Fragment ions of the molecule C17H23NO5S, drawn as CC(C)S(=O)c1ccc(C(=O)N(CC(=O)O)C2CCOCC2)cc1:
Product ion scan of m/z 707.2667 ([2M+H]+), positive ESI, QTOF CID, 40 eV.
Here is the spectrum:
        mass    Intensity
-------------------------
     114.092           19
     137.006            5
     153.001           97
     154.996            5
     160.097            4
     195.048           43
     228.033            8
     270.080           20
     312.090           37
     354.137          100
CCS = 259.4
